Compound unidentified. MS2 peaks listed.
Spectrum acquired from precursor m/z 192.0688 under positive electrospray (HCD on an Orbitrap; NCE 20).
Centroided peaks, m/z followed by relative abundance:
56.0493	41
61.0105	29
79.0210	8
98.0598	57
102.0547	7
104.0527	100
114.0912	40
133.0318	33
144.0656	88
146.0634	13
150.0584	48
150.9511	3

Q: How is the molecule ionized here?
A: [M+H]+
Q: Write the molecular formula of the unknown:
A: C7H13NO3S
Q: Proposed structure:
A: C(=O)(O)C(CCSC)NC(C)=O
Q: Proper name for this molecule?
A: N-Acetyl-L-methionine
